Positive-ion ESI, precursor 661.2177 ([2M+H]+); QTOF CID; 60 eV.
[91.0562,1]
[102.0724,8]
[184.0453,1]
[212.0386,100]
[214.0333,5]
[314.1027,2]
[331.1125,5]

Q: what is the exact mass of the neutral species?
330.1050
What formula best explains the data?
C14H19FN2O4S
Annotated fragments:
331.1125 C14H20FN2O4S+; 102.0724 C5H9FN+
Structure, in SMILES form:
Cc1cc(S(N)(=O)=O)cc(C(=O)N2CC(F)CC2CO)c1C
